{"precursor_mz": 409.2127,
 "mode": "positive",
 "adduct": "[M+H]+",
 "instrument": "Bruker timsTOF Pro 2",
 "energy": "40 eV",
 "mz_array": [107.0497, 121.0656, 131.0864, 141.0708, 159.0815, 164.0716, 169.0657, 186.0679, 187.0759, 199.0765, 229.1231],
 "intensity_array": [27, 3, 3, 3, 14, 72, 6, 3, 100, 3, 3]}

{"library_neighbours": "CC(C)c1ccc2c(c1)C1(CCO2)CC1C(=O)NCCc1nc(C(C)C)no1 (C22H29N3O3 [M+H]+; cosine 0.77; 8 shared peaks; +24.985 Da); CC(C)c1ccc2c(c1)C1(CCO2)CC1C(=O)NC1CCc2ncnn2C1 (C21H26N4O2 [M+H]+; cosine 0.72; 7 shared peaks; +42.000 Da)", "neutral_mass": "408.2049", "candidate_formulas": "C24H28N2O4 (+1.3 ppm), C12H31F2N6O5P (-1.8 ppm), C20H32N4OS2 (+9.0 ppm), C10H30F2N10OS2 (+10.0 ppm); 96 CHNOPSFCl formulas within 10 ppm", "formula": "C24H28N2O4", "smiles": "c12cc(C(C)C)ccc1OCCC21CC1C(=O)NCc1cccc(OCC(N)=O)c1"}
